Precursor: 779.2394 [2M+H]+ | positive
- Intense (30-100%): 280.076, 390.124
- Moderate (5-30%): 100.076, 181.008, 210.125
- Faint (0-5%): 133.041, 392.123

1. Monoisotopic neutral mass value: 389.1158
2. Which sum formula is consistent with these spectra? C17H19N5O4S
3. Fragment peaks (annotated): 100.076 C5H10NO+
4. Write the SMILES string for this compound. COC1CC(c2nc(C3CC3)no2)N(S(=O)(=O)c2c[nH]c3ncccc23)C1
5. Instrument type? Bruker timsTOF Pro 2
6. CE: stepped 20/40/60 eV
7. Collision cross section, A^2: 270.5
